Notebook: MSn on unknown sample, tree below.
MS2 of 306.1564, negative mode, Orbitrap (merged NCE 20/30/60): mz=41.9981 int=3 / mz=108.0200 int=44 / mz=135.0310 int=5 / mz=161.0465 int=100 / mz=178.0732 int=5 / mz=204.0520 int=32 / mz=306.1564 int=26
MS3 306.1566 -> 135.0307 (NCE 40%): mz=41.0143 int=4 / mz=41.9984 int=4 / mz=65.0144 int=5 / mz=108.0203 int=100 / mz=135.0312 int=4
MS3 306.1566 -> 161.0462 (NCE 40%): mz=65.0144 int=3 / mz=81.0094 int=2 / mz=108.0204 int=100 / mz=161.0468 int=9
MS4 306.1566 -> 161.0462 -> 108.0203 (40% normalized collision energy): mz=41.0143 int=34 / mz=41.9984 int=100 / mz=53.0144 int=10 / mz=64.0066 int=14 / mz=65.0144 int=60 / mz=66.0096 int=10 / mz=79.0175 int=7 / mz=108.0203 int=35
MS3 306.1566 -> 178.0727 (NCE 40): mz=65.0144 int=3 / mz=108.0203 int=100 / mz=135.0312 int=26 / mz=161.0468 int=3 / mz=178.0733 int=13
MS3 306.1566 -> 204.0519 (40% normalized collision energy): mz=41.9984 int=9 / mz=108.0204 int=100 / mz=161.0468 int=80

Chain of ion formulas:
C14H20N5O3- -(C9H17NO2)-> C5H3N4O-
C14H20N5O3- -(C7H15NO2)-> C7H5N4O- -(C3H3N)-> C4H2N3O-
C14H20N5O3- -(C7H12O2)-> C7H8N5O-
C14H20N5O3- -(C6H14O)-> C8H6N5O2-
ADDUCT	[M-H]-
FORMULA	C14H21N5O3
SMILES	CC(C)CC(C)OC(=O)NC(C)c1nnc2c(=O)[nH]ccn12
